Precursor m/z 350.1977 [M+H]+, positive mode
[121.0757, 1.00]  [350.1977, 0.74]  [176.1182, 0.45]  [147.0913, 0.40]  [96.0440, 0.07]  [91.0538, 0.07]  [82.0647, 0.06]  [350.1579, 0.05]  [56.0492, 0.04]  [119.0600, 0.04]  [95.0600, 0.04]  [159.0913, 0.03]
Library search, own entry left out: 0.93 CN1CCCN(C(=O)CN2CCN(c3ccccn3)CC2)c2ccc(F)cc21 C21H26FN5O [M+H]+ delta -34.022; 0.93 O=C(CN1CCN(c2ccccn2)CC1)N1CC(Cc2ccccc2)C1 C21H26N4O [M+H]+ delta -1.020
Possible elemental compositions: C20H23N5O (+0.5 ppm), C12H27N7O3S (+2.3 ppm), C9H26ClF2N9O (-3.6 ppm); 15 CHNOPSFCl formulas within 5 ppm
What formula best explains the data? C20H23N5O
Are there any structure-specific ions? 91.0538 = benzyl/tropylium
Best-matching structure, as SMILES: O=C(CN1CCN(c2ccccn2)CC1)N1N=CCC1c1ccccc1
Instrument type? Orbitrap ID-X
Energy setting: merged NCE 20/30/60
